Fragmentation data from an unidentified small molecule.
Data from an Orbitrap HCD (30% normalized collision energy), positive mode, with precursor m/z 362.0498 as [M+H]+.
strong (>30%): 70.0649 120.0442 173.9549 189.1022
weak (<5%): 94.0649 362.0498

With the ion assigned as [M+H]+, the free molecule has mass 362.0498 - 1.0073 = 361.0425.
The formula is C16H16BrN3O2 (-0.2 ppm, RDBE 10).
Subformula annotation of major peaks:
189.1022 C11H13N2O+, loss of C5H4BrNO
173.9549 C5H5BrNO+, loss of C11H12N2O
120.0442 C7H6NO+, loss of C9H11BrN2O
70.0649 C4H8N+, loss of C12H9BrN2O2; pyrrolinium (proline/pyrrolidine immonium)
These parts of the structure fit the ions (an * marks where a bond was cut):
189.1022 *C1CCN(C(=O)Cc2cccnc2)C1
173.9549 *Oc1ccncc1Br
120.0442 *C(=O)Cc1cccnc1
70.0649 *C1CCN(*)C1
Record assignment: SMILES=O=C(Cc1cccnc1)N1CCC(Oc2ccncc2Br)C1; formula=C16H16BrN3O2
